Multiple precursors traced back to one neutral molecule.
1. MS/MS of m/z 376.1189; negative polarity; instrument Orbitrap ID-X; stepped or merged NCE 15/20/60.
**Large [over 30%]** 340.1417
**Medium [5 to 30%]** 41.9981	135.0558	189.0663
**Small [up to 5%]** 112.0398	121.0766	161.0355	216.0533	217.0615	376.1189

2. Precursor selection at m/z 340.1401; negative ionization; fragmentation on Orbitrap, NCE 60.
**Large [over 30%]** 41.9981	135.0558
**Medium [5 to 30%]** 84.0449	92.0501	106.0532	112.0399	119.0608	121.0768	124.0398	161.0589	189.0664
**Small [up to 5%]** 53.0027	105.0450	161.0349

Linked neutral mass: 341.1495 from 376.1189 as [M+Cl]-, 341.1474 from 340.1401 as [M-H]-
formula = C17H19N5O3
fragments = from the [M+Cl]- precursor, 340.1417 C17H18N5O3-, 189.0663 C10H9N2O2-, 135.0558 C7H7N2O-, 41.9981 CNO-
smiles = C1(c2ccnn2C)C(C(=O)Nc2cccc(C(N)=O)c2)CC(=O)N1C
